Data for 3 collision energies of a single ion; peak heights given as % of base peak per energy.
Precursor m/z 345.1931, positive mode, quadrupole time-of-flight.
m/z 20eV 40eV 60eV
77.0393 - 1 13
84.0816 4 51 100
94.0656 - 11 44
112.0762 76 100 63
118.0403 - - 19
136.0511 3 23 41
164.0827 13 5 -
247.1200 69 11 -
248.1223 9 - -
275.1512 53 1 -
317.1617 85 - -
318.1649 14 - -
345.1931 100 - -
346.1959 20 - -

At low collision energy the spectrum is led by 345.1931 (C18H25N4O3+); at high energy, 84.0816 (C5H10N+) takes over.
Anyone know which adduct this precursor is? [M+H]+. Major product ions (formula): 317.1617 C16H21N4O3+, 275.1512 C14H19N4O2+, 247.1200 C12H15N4O2+, 164.0827 C8H10N3O+, 136.0511 C6H6N3O+, 118.0403 C6H4N3+, 112.0762 C6H10NO+, 94.0656 C6H8N+. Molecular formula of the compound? C18H24N4O3. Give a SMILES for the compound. CCOc1ncccc1-c1noc(C2CCN(C(=O)C(C)C)CC2)n1.
